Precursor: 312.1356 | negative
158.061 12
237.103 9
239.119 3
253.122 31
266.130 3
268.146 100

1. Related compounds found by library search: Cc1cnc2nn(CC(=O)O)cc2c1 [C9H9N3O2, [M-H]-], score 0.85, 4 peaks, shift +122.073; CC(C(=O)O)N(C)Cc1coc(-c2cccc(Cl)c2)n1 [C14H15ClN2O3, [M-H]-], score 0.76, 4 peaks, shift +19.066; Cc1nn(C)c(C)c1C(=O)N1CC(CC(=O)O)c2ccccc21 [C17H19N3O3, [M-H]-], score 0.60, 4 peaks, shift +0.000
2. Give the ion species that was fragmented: [M-H]-
3. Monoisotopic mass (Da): 313.1426
4. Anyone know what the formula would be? C17H19N3O3
5. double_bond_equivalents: 10
6. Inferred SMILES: c12ccccc1c(CN(C)Cc1cnn(CC)c1)c(C(=O)O)o2
7. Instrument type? Bruker timsTOF Pro 2
8. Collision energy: 20 eV
9. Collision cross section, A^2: 175.5
